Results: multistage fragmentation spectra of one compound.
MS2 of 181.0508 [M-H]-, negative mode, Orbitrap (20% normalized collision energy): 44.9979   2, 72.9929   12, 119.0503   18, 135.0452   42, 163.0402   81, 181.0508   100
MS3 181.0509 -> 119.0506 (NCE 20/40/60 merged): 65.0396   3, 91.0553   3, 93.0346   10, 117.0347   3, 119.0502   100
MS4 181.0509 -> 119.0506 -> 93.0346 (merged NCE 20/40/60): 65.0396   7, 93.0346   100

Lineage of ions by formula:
C9H9O4- -(CH2O3)-> C8H7O- -(C2H2)-> C6H5O-
- Anyone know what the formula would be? C9H10O4
- Chemotaxonomic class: Phenylpropanoic acids
- Can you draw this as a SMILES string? O=C(O)C(O)Cc1ccc(O)cc1
- Compound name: (+-)-3-(4-Hydroxyphenyl)lactic acid
- In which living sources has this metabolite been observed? Homo sapiens
